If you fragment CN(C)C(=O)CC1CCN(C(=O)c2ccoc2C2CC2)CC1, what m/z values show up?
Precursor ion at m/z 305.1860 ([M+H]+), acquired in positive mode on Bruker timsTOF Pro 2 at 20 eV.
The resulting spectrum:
Peak m/z:
305.187, 197.129, 153.139, 135.045, 107.050
relative abundance:
43, 15, 7, 100, 13
label:
C17H25N2O3+, C10H17N2O2+, C9H17N2+, C8H7O2+, C7H7O+
Collision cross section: 172.6
